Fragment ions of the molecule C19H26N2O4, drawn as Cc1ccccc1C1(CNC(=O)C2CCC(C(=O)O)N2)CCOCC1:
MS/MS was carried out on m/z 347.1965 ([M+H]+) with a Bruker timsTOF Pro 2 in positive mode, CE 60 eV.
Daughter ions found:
105.071	100	C8H9+
128.063	62	C10H8+
68.050	56	C4H6N+
143.086	41	C11H11+
114.056	29	C5H8NO2+
141.071	17	C11H9+
142.078	14	C11H10+
156.094	14	C12H12+
127.055	12	C10H7+
77.040	12	C6H5+
130.078	11	C10H10+
79.055	11	C6H7+
145.102	10	C11H13+
117.071	10	C9H9+
131.085	8	C10H11+
103.055	8	C8H7+
91.055	8	C7H7+
96.045	4	C5H6NO+
97.065	4	C6H9O+
113.072	3	C5H9N2O+
CCS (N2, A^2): 183.2
